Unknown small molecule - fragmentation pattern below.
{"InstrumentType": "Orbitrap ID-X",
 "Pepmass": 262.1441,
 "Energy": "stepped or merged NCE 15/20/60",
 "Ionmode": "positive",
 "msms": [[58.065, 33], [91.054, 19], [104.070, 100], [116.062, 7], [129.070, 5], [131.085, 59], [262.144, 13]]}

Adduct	[M+H]+
Formula	C15H19NO3
Smiles	CCN(CC(=O)O)C(=O)Cc1ccc2c(c1)CCC2
